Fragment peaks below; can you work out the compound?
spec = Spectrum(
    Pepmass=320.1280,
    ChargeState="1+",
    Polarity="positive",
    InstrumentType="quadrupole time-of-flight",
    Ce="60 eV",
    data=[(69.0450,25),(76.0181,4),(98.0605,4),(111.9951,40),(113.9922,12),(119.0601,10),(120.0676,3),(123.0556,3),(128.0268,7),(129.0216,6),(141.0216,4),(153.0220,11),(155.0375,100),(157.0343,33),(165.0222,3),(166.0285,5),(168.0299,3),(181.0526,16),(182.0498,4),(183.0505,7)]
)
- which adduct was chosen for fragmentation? [M+H]+
- Which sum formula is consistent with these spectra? C15H18ClN5O
- In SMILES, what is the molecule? O=C(CCn1cccn1)N1CCN(c2ccc(Cl)cn2)CC1
